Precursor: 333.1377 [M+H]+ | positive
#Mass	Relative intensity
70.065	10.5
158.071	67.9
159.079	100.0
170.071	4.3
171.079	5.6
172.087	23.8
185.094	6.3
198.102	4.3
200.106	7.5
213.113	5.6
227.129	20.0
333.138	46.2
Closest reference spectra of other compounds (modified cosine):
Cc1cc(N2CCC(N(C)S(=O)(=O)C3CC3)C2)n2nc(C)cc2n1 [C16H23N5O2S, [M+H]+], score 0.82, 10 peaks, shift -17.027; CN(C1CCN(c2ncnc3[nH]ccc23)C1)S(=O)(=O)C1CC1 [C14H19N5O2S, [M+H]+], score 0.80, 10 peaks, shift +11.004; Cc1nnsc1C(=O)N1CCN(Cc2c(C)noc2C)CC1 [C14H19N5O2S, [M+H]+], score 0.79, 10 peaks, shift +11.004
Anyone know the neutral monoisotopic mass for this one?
332.1307
Which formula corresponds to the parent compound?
C16H20N4O2S
Structure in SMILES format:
CN(C1CCN(c2ncnc3ccccc23)C1)S(=O)(=O)C1CC1
Name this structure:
N-methyl-N-[1-(quinazolin-4-yl)pyrrolidin-3-yl]cyclopropanesulfonamide
Instrument:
Orbitrap ID-X
Collision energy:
NCE 45%
